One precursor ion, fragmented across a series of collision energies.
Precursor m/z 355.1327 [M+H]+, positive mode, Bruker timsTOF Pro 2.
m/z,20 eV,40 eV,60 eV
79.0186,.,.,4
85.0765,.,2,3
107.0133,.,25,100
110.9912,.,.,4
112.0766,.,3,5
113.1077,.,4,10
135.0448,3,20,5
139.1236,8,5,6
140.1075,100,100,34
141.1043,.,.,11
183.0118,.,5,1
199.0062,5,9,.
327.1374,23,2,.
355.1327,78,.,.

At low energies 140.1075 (C8H14NO+) dominates the spectrum; 107.0133 (C6H3O2+) does so at high energies.
FRAGMENTS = 327.1374 C15H23N2O4S+; 141.1043 C7H13N2O+; 140.1075 C8H14NO+; 135.0448 C8H7O2+; 113.1077 C6H13N2+; 107.0133 C6H3O2+
FORMULA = C16H22N2O5S
SMILES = CCN1CCN(S(=O)(=O)c2cccc3c2OCCO3)C(C)(C)C1=O
